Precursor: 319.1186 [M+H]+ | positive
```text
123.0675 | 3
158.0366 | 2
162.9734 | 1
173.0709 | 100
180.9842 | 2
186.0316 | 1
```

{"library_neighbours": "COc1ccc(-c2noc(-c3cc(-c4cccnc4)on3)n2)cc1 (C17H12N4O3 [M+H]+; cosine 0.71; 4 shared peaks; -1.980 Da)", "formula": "C18H14N4O2", "rdbe": "14", "groups": "benzene ring; pyrimidine", "smiles": "O=c1c2ccccc2ncn1CCn1cnc2ccccc2c1=O", "instrument": "Orbitrap ID-X", "collision_energy": "NCE 30"}
